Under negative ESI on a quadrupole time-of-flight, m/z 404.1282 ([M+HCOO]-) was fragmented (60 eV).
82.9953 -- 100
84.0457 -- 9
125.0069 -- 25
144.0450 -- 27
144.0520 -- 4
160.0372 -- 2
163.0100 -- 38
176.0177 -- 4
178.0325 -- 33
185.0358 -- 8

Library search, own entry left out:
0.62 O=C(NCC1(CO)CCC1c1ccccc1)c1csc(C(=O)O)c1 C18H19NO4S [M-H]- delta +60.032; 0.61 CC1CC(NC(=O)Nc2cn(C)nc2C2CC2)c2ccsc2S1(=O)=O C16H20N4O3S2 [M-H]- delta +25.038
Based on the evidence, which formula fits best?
C18H21N3O3S
Calculated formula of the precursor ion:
C19H22N3O5S-
Fragmentation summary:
178.0325 C9H8NOS-, 176.0177 C9H6NOS-, 163.0100 C8H5NOS-, 84.0457 C4H6NO-, 82.9953 C4H3S-
Present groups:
amide, thiophene
Compound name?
N-(1-{2-[5-methyl-2-(thiophen-3-yl)-1,3-oxazol-4-yl]acetyl}azetidin-3-yl)cyclobutanecarboxamide
Report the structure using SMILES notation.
Cc1oc(-c2ccsc2)nc1CC(=O)N1CC(NC(=O)C2CCC2)C1
